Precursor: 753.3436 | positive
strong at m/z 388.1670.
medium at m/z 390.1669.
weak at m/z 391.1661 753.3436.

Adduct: [2M+Na]+
Formula: C18H27N3O3S
Precursor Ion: C36H54N6NaO6S2+
Instrument: Bruker timsTOF Pro 2
Collision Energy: 20 eV
Ccs: 274.8
